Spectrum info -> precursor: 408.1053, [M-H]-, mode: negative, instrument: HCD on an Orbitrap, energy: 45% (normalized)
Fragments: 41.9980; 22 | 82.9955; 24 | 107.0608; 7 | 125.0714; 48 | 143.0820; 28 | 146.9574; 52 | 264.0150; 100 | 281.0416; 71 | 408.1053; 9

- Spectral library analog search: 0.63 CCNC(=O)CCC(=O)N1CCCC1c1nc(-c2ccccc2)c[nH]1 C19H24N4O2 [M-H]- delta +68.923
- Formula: C18H23N3O4S2
- Which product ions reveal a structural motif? 41.9980 = cyanate
- Functional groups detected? amide; aniline nitrogen; sulfonamide; benzene ring; thiophene
- Structural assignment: CC(NC(=O)CCCCC(N)=O)c1ccccc1NS(=O)(=O)c1cccs1
